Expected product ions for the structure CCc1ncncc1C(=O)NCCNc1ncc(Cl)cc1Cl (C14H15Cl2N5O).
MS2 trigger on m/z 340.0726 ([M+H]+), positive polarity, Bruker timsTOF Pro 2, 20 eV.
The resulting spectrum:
Large:
178.0982 [C9H12N3O+] 340.0731 [C14H16Cl2N5O+]
Medium:
135.0558 [C7H7N2O+] 188.9987 [C7H7Cl2N2+] 206.0252 [C7H10Cl2N3+]
Small:
323.0470 [C14H13Cl2N4O+]
